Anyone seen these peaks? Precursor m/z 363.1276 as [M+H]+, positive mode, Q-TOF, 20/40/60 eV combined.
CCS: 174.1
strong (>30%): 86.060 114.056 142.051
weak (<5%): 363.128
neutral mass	362.1202
precursor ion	C14H18F3N4O4+
fragments	114.056 C5H8NO2+; 86.060 C4H8NO+
formula	C14H17F3N4O4
rdbe	7
groups	amide; lactam; morpholine; pyrrolidine; trifluoromethyl
smiles	Cc1noc(C2(C(F)(F)F)CCN(C(=O)CN3CCOCC3=O)C2)n1
